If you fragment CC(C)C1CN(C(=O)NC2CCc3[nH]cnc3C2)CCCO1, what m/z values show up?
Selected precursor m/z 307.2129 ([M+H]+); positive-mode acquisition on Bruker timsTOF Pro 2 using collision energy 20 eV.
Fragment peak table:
S over 30%: 144.1388 [C8H18NO+], 164.0823 [C8H10N3O+], 307.2135 [C16H27N4O2+]
W up to 5%: 88.0764 [C4H10NO+], 121.0767 [C7H9N2+], 170.1180 [C9H16NO2+]
CCS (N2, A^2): 180.3
